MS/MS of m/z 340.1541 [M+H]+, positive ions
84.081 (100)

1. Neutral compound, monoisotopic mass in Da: 339.1462
2. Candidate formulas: C15H22ClN5O2 (+1.8 ppm), C13H21N7O2S (-2.7 ppm), C9H22F4N5O2P (+6.2 ppm), C15H27ClFNO2S (+9.8 ppm); 48 CHNOPSFCl formulas within 10 ppm
3. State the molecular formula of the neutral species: C15H22ClN5O2
4. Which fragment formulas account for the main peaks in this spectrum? 84.081 C5H10N+
5. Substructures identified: amide; methoxy; tertiary amine; piperazine; pyrrolidine; pyrimidine; aryl chloride
6. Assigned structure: COc1ncc(Cl)c(N2CCN(C(=O)CN3CCCC3)CC2)n1
7. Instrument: Bruker timsTOF Pro 2
8. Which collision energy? 60 eV
9. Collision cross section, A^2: 174.7
